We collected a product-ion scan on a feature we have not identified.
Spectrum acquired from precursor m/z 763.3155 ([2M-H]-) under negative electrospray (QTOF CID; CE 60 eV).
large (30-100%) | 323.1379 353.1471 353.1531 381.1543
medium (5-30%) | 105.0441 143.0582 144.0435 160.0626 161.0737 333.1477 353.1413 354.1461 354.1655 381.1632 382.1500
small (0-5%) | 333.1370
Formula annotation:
C18H21F3N4O2
Suggested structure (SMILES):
O=C(CC1CCC(C(F)(F)F)CC1)Nc1ccc(-n2cc(CO)nn2)cc1
